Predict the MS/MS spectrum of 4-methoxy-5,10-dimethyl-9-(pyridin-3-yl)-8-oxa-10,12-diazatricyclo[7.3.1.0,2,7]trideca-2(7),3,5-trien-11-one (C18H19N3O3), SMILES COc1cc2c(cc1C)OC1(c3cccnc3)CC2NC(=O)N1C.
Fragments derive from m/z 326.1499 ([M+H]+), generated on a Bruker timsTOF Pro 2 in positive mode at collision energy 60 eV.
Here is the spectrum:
77.0392 ... 23 C6H5+; 78.0344 ... 29 C5H4N+; 80.0501 ... 14 C5H6N+; 91.0548 ... 15 C7H7+; 104.0501 ... 100 C7H6N+;
119.0611 ... 81 C7H7N2+; 133.0528 ... 14 C8H7NO+; 135.0928 ... 11 C8H11N2+; 145.0769 ... 13 C9H9N2+; 161.0841 ... 12 C10H11NO+;
189.0795 ... 31 C11H11NO2+; 204.1026 ... 19 C12H14NO2+; 209.0836 ... 13 C14H11NO+; 210.0914 ... 26 C14H12NO+; 238.0870 ... 13 C15H12NO2+
Ion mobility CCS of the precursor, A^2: 183.0
